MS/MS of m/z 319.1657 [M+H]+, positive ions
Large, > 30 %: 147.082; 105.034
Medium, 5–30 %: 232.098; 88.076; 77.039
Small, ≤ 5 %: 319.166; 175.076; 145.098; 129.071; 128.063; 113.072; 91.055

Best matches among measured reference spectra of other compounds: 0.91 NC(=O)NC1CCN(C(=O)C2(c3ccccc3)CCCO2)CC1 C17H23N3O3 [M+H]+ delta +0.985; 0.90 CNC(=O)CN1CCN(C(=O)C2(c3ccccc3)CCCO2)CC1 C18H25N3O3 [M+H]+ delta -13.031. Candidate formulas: C17H22N2O4 (+1.5 ppm), C15H19FN6O (-6.3 ppm), C7H21ClF2N10 (-7.2 ppm), C15H21F3N2O2 (+9.1 ppm), C13H18N8O2 (+9.9 ppm); 34 CHNOPSFCl formulas within 10 ppm. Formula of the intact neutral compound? C17H22N2O4. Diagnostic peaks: 77.039 = phenyl. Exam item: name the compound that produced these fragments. 3-(2-methoxyethyl)-1-(2-phenyloxolane-2-carbonyl)imidazolidin-4-one. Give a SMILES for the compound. COCCN1CN(C(=O)C2(c3ccccc3)CCCO2)CC1=O. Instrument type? Bruker timsTOF Pro 2. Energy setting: stepped 20/40/60 eV. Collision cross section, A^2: 174.8.
